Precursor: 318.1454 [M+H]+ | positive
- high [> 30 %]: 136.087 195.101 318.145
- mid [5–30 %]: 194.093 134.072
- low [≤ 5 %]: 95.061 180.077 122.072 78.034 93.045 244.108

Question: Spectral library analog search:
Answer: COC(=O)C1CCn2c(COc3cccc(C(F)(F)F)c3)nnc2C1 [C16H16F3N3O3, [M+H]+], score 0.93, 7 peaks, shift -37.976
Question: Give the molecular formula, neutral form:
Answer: C16H19N3O4
Question: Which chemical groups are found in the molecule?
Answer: ester; methoxy; benzene ring
Question: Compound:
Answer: methyl 3-[(4-methoxyphenoxy)methyl]-5H,6H,7H,8H-[1,2,4]triazolo[4,3-a]pyridine-6-carboxylate
Question: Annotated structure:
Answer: COC(=O)C1CCc2nnc(COc3ccc(OC)cc3)n2C1
Question: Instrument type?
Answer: Bruker timsTOF Pro 2
Question: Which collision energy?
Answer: stepped 20/40/60 eV
Question: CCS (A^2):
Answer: 176.9
